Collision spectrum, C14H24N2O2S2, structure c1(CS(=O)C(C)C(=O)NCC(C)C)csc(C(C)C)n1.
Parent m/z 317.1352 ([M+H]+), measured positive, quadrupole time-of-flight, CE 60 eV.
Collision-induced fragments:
126.038 : 999; 141.061 : 954; 70.996 : 330; 140.053 : 268;
108.081 : 73; 100.022 : 62; 76.952 : 45; 102.967 : 27;
98.006 : 24
Collision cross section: 171.8
